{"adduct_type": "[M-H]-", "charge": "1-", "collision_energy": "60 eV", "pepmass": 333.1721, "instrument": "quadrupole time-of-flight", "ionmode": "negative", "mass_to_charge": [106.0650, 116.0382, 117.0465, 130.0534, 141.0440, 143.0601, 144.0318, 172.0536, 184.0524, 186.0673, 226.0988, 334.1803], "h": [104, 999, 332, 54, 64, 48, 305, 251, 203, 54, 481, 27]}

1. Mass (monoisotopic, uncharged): 334.1794
2. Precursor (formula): C20H21N4O-
3. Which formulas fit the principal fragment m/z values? 226.0988 C13H12N3O-; 186.0673 C10H8N3O-; 184.0524 C10H6N3O-; 144.0318 C8H4N2O-; 117.0465 C7H5N2-; 116.0382 C7H4N2-; 106.0650 C7H8N-
4. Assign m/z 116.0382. C7H4N2-
5. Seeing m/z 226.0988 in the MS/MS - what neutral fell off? C7H9N
6. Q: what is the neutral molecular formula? C20H22N4O
7. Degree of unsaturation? 12
8. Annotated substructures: amide; aniline nitrogen; benzene ring; pyridine; piperidine
9. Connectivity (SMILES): CN(c1ccccc1)C1CCN(C(=O)c2c[nH]c3cccnc23)CC1
